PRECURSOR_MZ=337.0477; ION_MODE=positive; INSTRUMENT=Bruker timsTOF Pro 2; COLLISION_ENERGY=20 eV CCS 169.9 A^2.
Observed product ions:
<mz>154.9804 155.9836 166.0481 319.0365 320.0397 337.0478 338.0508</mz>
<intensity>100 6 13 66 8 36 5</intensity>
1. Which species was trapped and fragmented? [M+H]+
2. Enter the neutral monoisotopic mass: 336.0392
3. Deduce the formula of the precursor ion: C12H12F3N2O4S+
4. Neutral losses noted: H2O (water) to 319.0365
5. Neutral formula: C12H11F3N2O4S
6. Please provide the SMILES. O=C(O)c1ccc(C(=O)NC2CCN(CC(F)(F)F)C2=O)s1
